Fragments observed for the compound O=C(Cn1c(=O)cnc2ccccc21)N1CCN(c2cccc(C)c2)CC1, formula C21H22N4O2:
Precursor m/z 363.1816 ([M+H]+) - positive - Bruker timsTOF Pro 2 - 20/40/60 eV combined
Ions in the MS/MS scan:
idx,mass,I,label
1,77.0388,24,C6H5+
2,104.0498,66,C7H6N+
3,131.0611,999,C8H7N2+
4,134.0971,84,C9H12N+
5,159.0563,317,C9H7N2O+
6,177.1395,516,C11H17N2+
7,187.0512,597,C10H7N2O2+
8,363.1814,80,C21H23N4O2+
CCS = 184.4
